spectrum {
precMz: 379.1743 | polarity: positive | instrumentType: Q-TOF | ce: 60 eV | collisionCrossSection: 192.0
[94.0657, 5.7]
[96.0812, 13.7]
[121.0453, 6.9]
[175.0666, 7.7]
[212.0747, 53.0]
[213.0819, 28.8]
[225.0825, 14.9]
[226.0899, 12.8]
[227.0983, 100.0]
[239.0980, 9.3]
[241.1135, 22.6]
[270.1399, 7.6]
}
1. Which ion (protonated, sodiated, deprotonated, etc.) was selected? [M+H]+
2. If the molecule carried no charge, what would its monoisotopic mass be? 378.1667
3. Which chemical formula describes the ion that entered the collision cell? C19H22F3N4O+
4. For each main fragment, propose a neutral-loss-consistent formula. 227.0983 C14H12FN2+; 213.0819 C13H10FN2+; 212.0747 C13H9FN2+
5. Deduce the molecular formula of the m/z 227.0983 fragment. C14H12FN2+
6. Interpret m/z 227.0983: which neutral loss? C5H10F2N2O
7. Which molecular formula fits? C19H21F3N4O
8. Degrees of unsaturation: 10
9. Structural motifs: amide; tertiary amine; benzene ring; piperidine; pyrimidine; aryl fluoride
10. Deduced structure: N(CC(F)F)C(=O)CN1CCC(c2nccc(-c3ccc(F)cc3)n2)CC1
